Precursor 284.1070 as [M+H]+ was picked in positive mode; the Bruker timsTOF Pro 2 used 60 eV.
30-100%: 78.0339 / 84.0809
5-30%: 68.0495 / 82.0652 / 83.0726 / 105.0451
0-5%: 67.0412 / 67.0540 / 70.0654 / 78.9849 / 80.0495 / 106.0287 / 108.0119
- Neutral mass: 283.0991
- Which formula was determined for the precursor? C12H18N3O3S+
- What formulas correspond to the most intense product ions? 105.0451 C6H5N2+, 84.0809 C5H10N+, 83.0726 C5H9N+, 82.0652 C5H8N+, 78.0339 C5H4N+
- State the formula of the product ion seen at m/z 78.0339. C5H4N+
- To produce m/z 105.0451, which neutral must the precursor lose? C6H13NO3S
- Is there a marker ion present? 84.0809 = tetrahydropyridinium (piperidine type)
- Formula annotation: C12H17N3O3S
- Double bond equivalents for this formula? 6
- Which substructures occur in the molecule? amide; sulfonamide; pyridine; piperidine
- SMILES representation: CS(=O)(=O)N1CCCC(NC(=O)c2ccccn2)C1
